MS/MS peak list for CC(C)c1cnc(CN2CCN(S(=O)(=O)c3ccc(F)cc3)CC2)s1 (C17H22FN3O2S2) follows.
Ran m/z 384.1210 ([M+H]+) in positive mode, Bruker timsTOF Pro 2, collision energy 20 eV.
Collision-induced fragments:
384.1216	100 <C17H23FN3O2S2+>
140.0532	96 <C7H10NS+>
257.0757	18 <C11H14FN2O2S+>
113.0425	6
CCS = 189.2
